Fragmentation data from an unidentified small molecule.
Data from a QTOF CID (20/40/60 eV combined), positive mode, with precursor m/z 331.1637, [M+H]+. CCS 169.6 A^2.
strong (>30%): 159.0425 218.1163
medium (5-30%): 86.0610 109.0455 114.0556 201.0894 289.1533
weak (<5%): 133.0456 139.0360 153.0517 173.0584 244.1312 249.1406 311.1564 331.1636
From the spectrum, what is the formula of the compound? C16H21F3N2O2
Translate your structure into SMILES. CC(=O)NC(C)C(=O)NCC(C)(C)c1cccc(C(F)(F)F)c1
